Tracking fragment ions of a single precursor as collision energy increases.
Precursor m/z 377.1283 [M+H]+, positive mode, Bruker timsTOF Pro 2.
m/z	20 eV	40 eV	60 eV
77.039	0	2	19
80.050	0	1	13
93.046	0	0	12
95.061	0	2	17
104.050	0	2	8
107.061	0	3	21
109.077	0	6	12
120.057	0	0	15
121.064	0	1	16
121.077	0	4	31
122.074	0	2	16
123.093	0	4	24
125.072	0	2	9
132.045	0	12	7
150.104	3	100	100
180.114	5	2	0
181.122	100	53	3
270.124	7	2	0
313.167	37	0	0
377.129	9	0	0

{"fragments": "150.104 C8H12N3+, 132.045 C8H6NO+, 123.093 C7H11N2+, 121.077 C7H9N2+, 120.057 C6H6N3+, 109.077 C6H9N2+, 107.061 C6H7N2+, 95.061 C5H7N2+", "formula": "C17H20N4O4S", "smiles": "CCn1cc(C2CN(S(=O)(=O)Cc3noc4ccccc34)CCO2)cn1", "name": "3-({[2-(1-ethyl-1H-pyrazol-4-yl)morpholin-4-yl]sulfonyl}methyl)-1,2-benzoxazole"}
